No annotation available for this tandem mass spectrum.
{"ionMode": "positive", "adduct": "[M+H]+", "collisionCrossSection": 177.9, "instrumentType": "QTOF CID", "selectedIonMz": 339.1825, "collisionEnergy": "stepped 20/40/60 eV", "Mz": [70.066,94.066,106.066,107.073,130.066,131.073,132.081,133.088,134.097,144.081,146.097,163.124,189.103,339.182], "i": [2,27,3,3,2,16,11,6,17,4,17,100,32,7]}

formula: C19H22N4O2
smiles: Cc1cccc(C2CCCN2C(=O)NCc2ccc(C(N)=O)cc2)n1
